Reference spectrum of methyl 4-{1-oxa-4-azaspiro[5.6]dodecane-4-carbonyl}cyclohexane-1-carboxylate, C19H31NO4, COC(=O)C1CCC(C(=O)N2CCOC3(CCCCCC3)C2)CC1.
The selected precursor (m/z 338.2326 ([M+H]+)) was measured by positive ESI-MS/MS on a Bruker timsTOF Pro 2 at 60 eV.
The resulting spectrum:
Product m/z | I(rel)
81.0703 | 999
79.0546 | 281
67.0548 | 158
109.1022 | 109
170.1551 | 94
74.0606 | 50
77.0390 | 43
99.0448 | 43
152.1082 | 31
109.0658 | 31
65.0393 | 24
98.0607 | 22
